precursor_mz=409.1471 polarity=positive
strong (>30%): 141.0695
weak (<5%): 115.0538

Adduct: [M+H]+
Candidate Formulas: C22H18F2N4O2 (+0.1 ppm), C18H23F3O7 (+0.6 ppm), C27H21ClN2 (+1.2 ppm), C12H25FN2O12 (+1.6 ppm); 93 CHNOPSFCl formulas within 5 ppm
Formula: C22H18F2N4O2
Fragments: 141.0695 C11H9+
Rdbe: 15
Smiles: CN(Cc1cccc2ccccc12)C(=O)c1ncn(-c2ccc(OC(F)F)cc2)n1
Instrument: Orbitrap ID-X
Collision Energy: NCE 60
